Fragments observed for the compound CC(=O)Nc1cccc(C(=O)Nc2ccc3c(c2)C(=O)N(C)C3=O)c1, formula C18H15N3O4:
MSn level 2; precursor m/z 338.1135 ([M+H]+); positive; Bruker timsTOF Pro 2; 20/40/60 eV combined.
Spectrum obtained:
peak_mz|Abundance|Ion
65.039|4|
77.039|4|C6H5+
92.050|33|C6H6N+
93.034|3|
94.065|15|C6H8N+
106.065|2|C7H8N+
120.045|33|C7H6NO+
134.061|16|C8H8NO+
162.056|22|C9H8NO2+
175.051|4|C9H7N2O2+
203.046|2|C10H7N2O3+
296.103|100|C16H14N3O3+
320.104|3|C18H14N3O3+
338.113|3|C18H16N3O4+
CCS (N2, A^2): 174.3
